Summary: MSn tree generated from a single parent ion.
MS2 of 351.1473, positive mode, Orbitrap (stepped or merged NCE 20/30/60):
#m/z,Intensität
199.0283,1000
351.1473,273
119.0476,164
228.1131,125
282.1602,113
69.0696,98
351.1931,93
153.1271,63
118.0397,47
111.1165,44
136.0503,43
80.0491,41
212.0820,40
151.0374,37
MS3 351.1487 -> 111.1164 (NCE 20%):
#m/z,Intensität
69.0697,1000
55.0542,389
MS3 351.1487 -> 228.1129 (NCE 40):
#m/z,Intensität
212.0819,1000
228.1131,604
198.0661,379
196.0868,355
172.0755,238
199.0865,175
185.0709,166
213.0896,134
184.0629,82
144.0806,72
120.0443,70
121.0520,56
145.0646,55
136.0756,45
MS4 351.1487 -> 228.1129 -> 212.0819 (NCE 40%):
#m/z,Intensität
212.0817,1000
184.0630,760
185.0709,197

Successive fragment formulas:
C16H23N4O3S+ -(C8H8N4O3S)-> C8H15+
Adduct: [M+H]+
Formula: C16H22N4O3S
Smiles: CC1(C)CCCCC1CC(=O)NS(=O)(=O)c1ccc2n[nH]nc2c1
